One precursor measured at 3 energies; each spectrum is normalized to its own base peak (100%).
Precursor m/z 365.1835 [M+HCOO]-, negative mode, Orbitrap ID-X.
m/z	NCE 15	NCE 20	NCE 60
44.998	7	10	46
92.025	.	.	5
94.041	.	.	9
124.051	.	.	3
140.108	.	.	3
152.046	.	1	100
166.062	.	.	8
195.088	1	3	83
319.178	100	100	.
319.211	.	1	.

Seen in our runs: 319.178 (C16H23N4O3-) tops the low-energy scan, 152.046 (C6H6N3O2-) tops the high-energy scan.
What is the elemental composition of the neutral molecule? C16H24N4O3. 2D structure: COC(=O)c1nccc(NCCNC(=O)CC2CCCCC2)n1.
